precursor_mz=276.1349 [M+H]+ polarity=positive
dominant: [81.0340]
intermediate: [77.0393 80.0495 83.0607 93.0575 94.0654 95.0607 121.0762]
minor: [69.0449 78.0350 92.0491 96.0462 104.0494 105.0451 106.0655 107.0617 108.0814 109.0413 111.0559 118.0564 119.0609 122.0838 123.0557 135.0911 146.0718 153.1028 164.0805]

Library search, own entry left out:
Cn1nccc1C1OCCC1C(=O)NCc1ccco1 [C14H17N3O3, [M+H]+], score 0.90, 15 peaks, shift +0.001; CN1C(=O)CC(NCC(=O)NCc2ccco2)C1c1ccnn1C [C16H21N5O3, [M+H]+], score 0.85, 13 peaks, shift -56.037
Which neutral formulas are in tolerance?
C14H17N3O3 (+2.3 ppm), C9H17F4N3O2 (+7.0 ppm), C14H20ClF2N (+8.7 ppm); 17 CHNOPSFCl formulas within 10 ppm
Formula:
C14H17N3O3
Canonical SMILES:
Cn1cc(C2OCCC2C(=O)NCc2ccoc2)cn1
Instrument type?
Bruker timsTOF Pro 2
Collision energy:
60 eV
CCS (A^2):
169.2
